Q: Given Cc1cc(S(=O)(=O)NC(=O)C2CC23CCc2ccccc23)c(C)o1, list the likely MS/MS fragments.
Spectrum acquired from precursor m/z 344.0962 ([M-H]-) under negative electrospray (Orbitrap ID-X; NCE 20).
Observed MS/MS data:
174.0224:12[C6H8NO3S-] 344.0956:100[C18H18NO4S-]
